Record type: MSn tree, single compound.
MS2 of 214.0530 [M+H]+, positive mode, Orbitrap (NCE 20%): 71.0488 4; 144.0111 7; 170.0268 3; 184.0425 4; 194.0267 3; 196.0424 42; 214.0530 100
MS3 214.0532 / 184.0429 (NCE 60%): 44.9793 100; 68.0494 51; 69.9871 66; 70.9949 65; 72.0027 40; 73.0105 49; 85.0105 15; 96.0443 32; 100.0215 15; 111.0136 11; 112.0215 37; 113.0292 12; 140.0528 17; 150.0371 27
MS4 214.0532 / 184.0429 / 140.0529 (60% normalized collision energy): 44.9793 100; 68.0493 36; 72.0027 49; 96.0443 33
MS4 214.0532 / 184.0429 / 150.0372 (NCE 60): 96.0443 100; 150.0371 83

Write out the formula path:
C9H12NO3S+, minus CH2O gives C8H10NO2S+, minus CO2 gives C7H10NS+
C9H12NO3S+, minus CH2O gives C8H10NO2S+, minus H2O2 gives C8H8NS+
{"formula": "C9H11NO3S", "smiles": "Cc1nc(C2CCCO2)sc1C(=O)O"}
